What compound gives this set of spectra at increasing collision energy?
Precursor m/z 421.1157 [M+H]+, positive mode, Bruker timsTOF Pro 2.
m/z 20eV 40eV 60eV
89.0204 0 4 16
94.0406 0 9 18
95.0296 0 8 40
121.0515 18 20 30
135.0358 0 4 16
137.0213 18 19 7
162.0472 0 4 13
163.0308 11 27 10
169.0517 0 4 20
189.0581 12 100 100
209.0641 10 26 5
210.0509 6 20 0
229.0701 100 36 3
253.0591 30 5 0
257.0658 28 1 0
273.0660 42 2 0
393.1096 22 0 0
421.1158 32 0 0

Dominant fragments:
273.0660 C12H9F4N2O+; 253.0591 C12H8F3N2O+; 163.0308 C8H4FN2O+; 135.0358 C7H4FN2+; 95.0296 C6H4F+; 89.0204 C4H3F2+
Neutral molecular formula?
C17H12F4N8O
Propose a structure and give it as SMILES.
Fc1cccc(-c2noc(C3(C(F)(F)F)CCN(c4nccn5nnnc45)C3)n2)c1
